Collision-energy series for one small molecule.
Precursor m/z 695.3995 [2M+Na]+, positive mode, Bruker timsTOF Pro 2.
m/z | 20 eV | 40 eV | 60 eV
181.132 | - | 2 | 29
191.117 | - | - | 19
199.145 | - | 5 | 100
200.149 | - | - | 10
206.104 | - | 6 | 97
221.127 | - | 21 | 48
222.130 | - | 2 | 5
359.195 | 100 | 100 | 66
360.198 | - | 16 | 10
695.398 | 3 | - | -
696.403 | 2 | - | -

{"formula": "C18H28N2O4", "smiles": "COc1cc(C)ccc1OCC(=O)N(C)CC1CC(OC)CN1C"}
